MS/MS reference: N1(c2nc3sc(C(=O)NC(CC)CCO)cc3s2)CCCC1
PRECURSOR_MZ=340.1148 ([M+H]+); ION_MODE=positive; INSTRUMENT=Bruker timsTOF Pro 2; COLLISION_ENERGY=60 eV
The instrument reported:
# strong
114.0377,209.0213
# medium
100.9512,112.9518,114.9672,166.9743,168.9898,211.9944,237.0160
# weak
139.9627,141.9783,176.0412
Collision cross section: 184.2
